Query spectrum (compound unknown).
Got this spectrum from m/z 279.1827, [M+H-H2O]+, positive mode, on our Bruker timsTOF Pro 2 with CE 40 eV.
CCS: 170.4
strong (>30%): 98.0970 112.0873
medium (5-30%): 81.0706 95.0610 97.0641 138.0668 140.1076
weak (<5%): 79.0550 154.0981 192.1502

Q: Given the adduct [M+H-H2O]+, what is the neutral mass? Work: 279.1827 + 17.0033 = 296.1860 Da.
Got 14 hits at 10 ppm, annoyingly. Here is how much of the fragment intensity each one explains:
C11H25FN4O4 0.0 ppm, 100%
C12H29N2O4P -1.7 ppm, 96%
C14H24N4O3 +3.9 ppm, 100%
C8H25N8O2P +7.4 ppm, 97%
Fragment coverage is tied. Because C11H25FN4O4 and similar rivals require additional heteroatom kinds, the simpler C14H24N4O3 is chosen (+3.9 ppm; RDBE 5).
Working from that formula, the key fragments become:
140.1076 C8H14NO+, loss of C6H9N3O
138.0668 C6H8N3O+, loss of C8H15NO
112.0873 C5H10N3+, loss of C9H13NO2
98.0970 C6H12N+, loss of C8H11N3O2
97.0641 C6H9O+, loss of C8H14N4O
95.0610 C5H7N2+, loss of C9H16N2O2
81.0706 C6H9+, loss of C8H14N4O2
Interpreted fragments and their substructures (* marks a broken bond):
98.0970 *CN1CCCC(*)C1
Solution: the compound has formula C14H24N4O3 and SMILES O=C(CN1CCCC(N2CCNC2=O)C1)N1CCOCC1.
